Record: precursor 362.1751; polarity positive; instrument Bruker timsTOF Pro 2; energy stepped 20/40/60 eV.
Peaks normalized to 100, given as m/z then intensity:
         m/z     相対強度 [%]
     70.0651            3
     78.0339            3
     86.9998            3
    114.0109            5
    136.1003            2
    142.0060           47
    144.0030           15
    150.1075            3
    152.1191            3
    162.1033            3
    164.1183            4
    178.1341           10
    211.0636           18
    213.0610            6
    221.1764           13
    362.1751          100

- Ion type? [M+H]+
- Write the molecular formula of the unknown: C18H24ClN5O
- Enter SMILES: C1CN(c2cc(C)nc(C(C)C)n2)CCN1C(=O)c1cc(Cl)cn1C
